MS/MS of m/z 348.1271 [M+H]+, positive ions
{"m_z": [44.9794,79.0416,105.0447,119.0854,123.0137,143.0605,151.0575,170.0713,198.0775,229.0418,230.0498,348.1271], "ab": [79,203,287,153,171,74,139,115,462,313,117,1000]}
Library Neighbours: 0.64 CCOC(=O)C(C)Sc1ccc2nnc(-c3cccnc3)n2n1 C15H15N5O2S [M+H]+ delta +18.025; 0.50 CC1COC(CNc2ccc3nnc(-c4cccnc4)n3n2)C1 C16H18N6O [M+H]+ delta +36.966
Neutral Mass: 347.1205
Candidate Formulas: C11H18F5N5S (-1.4 ppm), C19H17N5S (-1.9 ppm), C12H22N5O3PS (+5.0 ppm); 33 CHNOPSFCl formulas within 5 ppm
Formula: C19H17N5S
Fragments: 230.0498 C10H8N5S+; 229.0418 C10H7N5S+; 198.0775 C10H8N5+; 151.0575 C9H11S+; 119.0854 C9H11+; 79.0416 C5H5N+; 44.9794 CHS+
Smiles: Cc1ccc(C)c(CSc2ccc3nnc(-c4cccnc4)n3n2)c1
Instrument: Orbitrap ID-X, MSn scans merged into one pseudo-MS2
Collision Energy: NCE 20/40/45/60 merged
